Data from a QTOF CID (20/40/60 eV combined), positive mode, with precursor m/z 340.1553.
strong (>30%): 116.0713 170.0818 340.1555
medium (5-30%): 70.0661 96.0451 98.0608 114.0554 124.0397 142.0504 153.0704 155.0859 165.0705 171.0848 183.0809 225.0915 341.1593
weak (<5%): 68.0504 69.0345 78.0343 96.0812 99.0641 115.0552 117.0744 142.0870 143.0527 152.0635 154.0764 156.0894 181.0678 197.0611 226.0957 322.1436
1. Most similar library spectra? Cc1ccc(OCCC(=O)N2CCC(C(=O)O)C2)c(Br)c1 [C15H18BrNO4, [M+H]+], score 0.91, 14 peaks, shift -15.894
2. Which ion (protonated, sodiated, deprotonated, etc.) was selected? [M+H]+
3. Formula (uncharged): C20H21NO4
4. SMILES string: c1ccc(-c2ccccc2OCCC(=O)N2CCC(C(=O)O)C2)cc1
